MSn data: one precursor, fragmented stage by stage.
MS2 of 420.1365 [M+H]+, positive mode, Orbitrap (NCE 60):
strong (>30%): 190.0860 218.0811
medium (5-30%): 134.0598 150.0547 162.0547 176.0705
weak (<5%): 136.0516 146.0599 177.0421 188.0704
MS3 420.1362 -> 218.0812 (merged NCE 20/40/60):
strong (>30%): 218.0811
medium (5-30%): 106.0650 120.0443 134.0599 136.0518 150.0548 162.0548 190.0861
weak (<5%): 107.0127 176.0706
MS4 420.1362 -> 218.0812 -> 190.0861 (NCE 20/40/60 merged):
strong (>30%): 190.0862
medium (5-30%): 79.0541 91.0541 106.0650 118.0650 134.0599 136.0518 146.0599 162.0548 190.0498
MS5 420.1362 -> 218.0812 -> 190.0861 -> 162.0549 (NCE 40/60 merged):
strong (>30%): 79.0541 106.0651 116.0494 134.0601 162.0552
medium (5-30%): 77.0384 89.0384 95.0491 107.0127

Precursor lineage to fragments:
C20H20F2N3O5+ -(C8H8F2N2O2)-> C12H12NO3+ -(CO)-> C11H12NO2+ -(C2H4)-> C9H8NO2+
MolecularFormula: C20H19F2N3O5. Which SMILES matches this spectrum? O=C(Nc1ccc(OC(F)F)cc1)NC1CC(=O)N(c2ccc3c(c2)OCCO3)C1.
